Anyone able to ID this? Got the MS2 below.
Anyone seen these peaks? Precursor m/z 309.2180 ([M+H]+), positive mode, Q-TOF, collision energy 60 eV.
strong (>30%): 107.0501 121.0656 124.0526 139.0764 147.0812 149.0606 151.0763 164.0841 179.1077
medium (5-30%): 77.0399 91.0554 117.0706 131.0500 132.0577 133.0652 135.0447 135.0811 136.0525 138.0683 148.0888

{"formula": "C17H28N2O3", "groups": "amide, methoxy, primary amine, benzene ring", "smiles": "CCCC(N)CNC(=O)C(C)(C)c1ccc(OC)c(OC)c1"}
